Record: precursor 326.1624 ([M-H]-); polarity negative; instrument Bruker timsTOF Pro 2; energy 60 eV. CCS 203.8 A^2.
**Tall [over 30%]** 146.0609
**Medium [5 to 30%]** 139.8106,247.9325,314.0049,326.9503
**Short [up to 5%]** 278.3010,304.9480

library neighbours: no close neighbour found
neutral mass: 327.1695
candidate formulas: C17H21N5O2 (+0.5 ppm), C14H25ClF3N3 (+2.3 ppm), C10H26FN7S2 (+6.6 ppm); 28 CHNOPSFCl formulas within 10 ppm
formula: C17H21N5O2
smiles: O=C(CC1CCC2(CCC2)CO1)Nc1cccc(-c2nnn[nH]2)c1
